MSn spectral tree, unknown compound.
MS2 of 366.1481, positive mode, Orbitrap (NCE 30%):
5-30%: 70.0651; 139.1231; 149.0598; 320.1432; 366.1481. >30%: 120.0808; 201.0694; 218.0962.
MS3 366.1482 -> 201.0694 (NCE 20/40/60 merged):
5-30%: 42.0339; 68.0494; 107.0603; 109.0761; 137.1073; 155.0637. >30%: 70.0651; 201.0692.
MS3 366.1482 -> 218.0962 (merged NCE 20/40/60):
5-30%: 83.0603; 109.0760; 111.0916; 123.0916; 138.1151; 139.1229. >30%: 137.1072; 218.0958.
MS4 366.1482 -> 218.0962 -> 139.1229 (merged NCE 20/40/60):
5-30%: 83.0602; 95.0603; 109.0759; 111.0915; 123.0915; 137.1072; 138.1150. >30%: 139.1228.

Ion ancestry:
C17H24N3O4S+ -(C9H11NO2)-> C8H13N2O2S+
1. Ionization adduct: [M+H]+
2. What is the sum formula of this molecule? C17H23N3O4S
3. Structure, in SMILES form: CCc1nn(C)c(CC)c1S(=O)(=O)NC(C(=O)O)c1cccc(C)c1
